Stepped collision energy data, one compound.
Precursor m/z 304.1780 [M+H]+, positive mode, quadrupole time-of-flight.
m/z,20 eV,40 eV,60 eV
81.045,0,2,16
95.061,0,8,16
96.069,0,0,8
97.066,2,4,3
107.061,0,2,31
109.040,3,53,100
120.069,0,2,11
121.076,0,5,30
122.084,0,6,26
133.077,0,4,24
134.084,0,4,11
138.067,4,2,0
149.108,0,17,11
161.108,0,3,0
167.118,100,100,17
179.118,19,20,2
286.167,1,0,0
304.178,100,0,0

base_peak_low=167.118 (C9H15N2O+); base_peak_high=109.040 (C5H5N2O+)
Which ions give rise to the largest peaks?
179.118 C10H15N2O+; 167.118 C9H15N2O+; 149.108 C9H13N2+; 133.077 C8H9N2+; 122.084 C7H10N2+; 121.076 C7H9N2+; 120.069 C7H8N2+; 109.040 C5H5N2O+
Which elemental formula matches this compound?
C15H21N5O2
Top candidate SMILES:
N(CC1CCCOC1c1nccn1C)C(=O)c1c[nH]c(C)n1
